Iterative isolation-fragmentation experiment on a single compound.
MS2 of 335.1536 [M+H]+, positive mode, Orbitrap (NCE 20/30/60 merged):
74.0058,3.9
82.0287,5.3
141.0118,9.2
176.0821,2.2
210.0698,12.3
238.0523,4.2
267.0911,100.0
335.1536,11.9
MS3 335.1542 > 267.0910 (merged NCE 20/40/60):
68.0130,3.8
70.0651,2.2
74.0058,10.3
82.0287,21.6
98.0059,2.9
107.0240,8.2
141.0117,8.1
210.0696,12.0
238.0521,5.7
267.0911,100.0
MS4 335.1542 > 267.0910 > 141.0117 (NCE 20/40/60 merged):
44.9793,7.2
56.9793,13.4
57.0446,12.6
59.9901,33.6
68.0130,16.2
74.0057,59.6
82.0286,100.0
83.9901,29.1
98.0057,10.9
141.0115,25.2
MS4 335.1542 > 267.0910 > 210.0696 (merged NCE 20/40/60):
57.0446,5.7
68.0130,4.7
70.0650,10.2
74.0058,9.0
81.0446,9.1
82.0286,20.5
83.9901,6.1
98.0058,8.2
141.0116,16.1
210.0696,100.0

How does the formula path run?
C16H23N4O2S+ -(C5H8)-> C11H15N4O2S+
Formula	C16H22N4O2S
Smiles	CCCc1nc(SC2CCCC2)c2c(=O)n(C)c(=O)n(C)c2n1
Name	5-(cyclopentylthio)-1,3-dimethyl-7-propylpyrimido[4,5-d]pyrimidine-2,4(1H,3H)-dione
